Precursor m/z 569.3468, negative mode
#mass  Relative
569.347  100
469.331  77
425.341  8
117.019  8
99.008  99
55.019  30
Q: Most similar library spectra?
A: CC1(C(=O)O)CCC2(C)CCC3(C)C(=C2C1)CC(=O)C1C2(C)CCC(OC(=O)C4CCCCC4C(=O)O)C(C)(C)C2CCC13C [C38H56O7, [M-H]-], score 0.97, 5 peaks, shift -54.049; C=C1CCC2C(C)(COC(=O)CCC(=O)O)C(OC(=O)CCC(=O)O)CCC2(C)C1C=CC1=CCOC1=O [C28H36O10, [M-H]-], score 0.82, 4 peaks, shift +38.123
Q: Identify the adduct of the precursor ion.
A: [M-H]-
Q: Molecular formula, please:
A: C34H50O7
Q: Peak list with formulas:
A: 469.331 C30H45O4-, 99.008 C4H3O3-, 55.019 C3H3O-
Q: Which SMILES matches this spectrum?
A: CC1(C(=O)O)CCC2(C)CCC3(C)C(=CC(=O)C4C5(C)CCC(OC(=O)CCC(=O)O)C(C)(C)C5CCC43C)C2C1
Q: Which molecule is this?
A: carbenoxolone
Q: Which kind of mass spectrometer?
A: Orbitrap ID-X, MSn scans merged into one pseudo-MS2
Q: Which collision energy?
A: NCE 20/40/45/60 merged
